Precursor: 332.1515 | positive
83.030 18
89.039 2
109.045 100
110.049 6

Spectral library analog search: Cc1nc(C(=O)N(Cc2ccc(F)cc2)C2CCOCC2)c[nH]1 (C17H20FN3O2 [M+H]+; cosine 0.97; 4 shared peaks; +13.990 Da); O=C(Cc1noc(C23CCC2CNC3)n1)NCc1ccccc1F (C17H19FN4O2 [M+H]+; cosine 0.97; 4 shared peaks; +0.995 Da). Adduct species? [M+H]+. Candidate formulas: C16H18FN5O2 (-0.7 ppm), C10H26ClN5O3S (-0.8 ppm), C11H21N7O3S (+4.7 ppm), C8H23ClFN9S (-8.3 ppm); 42 CHNOPSFCl formulas within 10 ppm. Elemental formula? C16H18FN5O2. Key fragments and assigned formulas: 109.045 C7H6F+. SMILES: n1(Cc2ccccc2F)nnc(NC(=O)C2(C)CNC(=O)C2)c1C. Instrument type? Bruker timsTOF Pro 2. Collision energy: 60 eV. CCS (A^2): 178.1.
